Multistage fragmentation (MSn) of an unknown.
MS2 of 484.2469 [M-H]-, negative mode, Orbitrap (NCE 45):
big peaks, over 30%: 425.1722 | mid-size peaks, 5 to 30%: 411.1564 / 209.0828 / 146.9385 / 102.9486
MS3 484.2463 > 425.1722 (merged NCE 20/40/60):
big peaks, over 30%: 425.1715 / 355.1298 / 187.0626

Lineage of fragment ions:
C27H30N7O2- -(C3H9N)-> C24H21N6O2-
1. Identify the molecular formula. C27H31N7O2
2. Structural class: Anilides
3. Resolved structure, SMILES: c1(-c2c[nH]c3ccccc23)ccnc(Nc2cc(NC(=O)C=C)c(N(C)CCN(C)C)cc2OC)n1
